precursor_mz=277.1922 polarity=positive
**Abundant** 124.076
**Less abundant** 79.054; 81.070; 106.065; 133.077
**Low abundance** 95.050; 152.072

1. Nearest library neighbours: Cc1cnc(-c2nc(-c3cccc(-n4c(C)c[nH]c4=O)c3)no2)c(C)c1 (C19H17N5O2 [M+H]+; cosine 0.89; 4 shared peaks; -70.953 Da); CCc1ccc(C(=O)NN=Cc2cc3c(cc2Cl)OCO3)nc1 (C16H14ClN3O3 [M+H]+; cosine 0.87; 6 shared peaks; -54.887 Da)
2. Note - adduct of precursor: [M+H]+
3. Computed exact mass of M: 276.1838
4. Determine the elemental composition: C16H24N2O2
5. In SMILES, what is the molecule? CCOC1CCCCC1NC(=O)c1ncc(C)cc1C
6. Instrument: Orbitrap ID-X
7. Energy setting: NCE 60%
